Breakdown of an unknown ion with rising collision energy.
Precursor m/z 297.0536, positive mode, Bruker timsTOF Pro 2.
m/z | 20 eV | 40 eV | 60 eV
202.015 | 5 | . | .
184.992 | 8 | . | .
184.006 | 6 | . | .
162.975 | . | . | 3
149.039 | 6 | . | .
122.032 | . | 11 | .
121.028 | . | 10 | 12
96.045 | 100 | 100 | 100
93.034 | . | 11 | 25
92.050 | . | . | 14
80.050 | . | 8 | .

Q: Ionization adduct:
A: [M+H]+
Q: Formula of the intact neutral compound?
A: C12H12N2O5S
Q: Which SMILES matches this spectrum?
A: CC(NS(=O)(=O)c1ccc(C(=O)O)cc1)c1ccon1
